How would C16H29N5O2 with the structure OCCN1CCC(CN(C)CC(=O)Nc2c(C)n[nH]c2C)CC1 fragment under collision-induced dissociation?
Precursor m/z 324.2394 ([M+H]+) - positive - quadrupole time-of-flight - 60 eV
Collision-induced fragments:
data = [
    (142.1236,1.00,"C8H16NO+"),
    (98.0974,0.21,"C6H12N+"),
    (82.0662,0.05,"C5H8N+"),
    (88.0766,0.03,"C4H10NO+"),
    (140.1076,0.03,"C8H14NO+"),
    (100.0765,0.03,"C5H10NO+"),
    (124.1128,0.03,"C8H14N+")
]
Collision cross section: 178.0
